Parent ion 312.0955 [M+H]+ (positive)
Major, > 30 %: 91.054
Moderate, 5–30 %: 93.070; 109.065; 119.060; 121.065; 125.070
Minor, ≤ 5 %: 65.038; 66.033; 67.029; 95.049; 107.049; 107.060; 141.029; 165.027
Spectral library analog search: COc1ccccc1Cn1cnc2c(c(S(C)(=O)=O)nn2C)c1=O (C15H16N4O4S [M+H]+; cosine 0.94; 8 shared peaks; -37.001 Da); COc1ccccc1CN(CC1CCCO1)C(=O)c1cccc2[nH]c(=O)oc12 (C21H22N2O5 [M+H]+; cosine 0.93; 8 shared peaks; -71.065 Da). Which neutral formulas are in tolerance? C14H12F3N3O2 (+0.2 ppm), C12H17N5OS2 (+2.5 ppm), C9H13ClF3N7 (+3.0 ppm), C17H14FN3S (-3.3 ppm), C11H19ClFN3O2S (+3.8 ppm); 26 CHNOPSFCl formulas within 5 ppm. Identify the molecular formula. C14H12F3N3O2. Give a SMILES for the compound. COc1ccccc1CNC(=O)c1nccc(C(F)(F)F)n1. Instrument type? Orbitrap ID-X. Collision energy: NCE 60.
